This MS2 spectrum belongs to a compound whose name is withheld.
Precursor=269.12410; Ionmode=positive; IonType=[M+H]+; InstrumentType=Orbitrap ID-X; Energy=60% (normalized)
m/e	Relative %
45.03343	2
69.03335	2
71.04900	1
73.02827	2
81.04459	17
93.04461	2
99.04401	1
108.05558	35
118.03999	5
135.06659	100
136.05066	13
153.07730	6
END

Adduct [M+H]+ -> M = 269.12410 - 1.0073 = 268.1168 Da
Mass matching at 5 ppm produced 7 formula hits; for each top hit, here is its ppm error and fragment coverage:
C9H18F2N4OS -0.4 ppm, 12%
C11H16N4O4 -1.2 ppm, 100%
C12H17FN4S +3.8 ppm, 85%
Flag: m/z 136.05066 has no C12H17FN4S-derived formula; C11H16N4O4 gives C6H6N3O+.
The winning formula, C11H16N4O4, shows a -1.2 ppm deviation and RDBE 6.
Consistent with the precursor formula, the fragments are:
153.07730 C6H9N4O+, loss of C5H8O3
136.05066 C6H6N3O+, loss of C5H11NO3
135.06659 C6H7N4+, loss of C5H10O4
118.03999 C6H4N3+, loss of C5H13NO4
108.05558 C5H6N3+, loss of C6H11NO4
81.04459 C4H5N2+, loss of C7H12N2O4
Which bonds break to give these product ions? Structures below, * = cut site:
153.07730 *n1cnc2c1NC=NCC2O
135.06659 *C1CN=CNc2c1ncn2*
Our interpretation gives pentostatin (C11H16N4O4): OCC1OC(n2cnc3c2NC=NCC3O)CC1O
Superclass/class: Imidazodiazepines
Genus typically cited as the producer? Streptomyces
